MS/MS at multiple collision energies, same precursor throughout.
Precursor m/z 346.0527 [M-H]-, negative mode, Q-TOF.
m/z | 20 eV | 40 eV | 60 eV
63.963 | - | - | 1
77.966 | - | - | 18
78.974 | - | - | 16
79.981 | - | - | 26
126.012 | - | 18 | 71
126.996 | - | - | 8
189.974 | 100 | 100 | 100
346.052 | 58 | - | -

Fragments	189.974 C6H5ClNO2S-, 79.981 H2NO2S-, 78.974 HNO2S-, 77.966 NO2S-
Formula	C14H18ClNO5S
Smiles	O=C(O)C(CNS(=O)(=O)c1ccc(Cl)cc1)C1CCOCC1
